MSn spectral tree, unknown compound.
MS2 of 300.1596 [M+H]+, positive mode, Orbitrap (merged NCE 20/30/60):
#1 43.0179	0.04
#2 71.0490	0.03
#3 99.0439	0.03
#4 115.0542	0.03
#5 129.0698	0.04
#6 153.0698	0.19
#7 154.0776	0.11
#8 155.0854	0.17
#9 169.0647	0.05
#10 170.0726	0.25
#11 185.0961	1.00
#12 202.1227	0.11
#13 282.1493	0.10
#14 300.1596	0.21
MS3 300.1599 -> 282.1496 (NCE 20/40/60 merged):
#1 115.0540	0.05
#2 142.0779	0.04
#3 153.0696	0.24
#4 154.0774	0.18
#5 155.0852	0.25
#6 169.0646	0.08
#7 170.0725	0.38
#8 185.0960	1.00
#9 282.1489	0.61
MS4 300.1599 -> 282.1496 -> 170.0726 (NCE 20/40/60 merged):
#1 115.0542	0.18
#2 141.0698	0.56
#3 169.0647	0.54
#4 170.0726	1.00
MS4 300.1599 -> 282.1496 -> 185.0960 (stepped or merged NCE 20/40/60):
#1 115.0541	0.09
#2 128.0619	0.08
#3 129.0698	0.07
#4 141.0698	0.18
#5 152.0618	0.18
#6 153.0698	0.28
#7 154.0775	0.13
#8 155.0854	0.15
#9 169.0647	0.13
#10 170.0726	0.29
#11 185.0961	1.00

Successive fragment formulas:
C18H22NO3+ -(H2O)-> C18H20NO2+ -(C6H10NO)-> C12H10O+
C18H22NO3+ -(H2O)-> C18H20NO2+ -(C5H7NO)-> C13H13O+
- MolecularFormula: C18H21NO3
- Structure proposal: COc1ccc2ccccc2c1CCNC(=O)C1CC(O)C1
